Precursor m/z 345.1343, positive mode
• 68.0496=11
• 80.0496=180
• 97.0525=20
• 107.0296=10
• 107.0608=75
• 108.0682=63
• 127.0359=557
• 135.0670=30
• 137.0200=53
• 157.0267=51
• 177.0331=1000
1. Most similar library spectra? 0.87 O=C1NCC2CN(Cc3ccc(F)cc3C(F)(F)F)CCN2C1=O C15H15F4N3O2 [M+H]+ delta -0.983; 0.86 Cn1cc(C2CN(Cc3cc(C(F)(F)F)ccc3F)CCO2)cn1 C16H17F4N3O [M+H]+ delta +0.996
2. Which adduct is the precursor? [M+H]+
3. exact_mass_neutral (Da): 344.1260
4. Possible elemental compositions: C20H24OS2 (+0.5 ppm), C12H20N6O4S (+1.0 ppm), C15H16F4N4O (+2.9 ppm); 72 CHNOPSFCl formulas within 10 ppm
5. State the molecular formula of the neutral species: C15H16F4N4O
6. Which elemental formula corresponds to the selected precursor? C15H17F4N4O+
7. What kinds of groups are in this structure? methoxy, tertiary amine, benzene ring, pyrrolidine, trifluoromethyl, aryl fluoride
8. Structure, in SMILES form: COC1CN(Cc2cc(C(F)(F)F)ccc2F)CC1c1c[nH]nn1
9. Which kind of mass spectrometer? Bruker timsTOF Pro 2
10. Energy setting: 60 eV
11. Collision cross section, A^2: 174.2
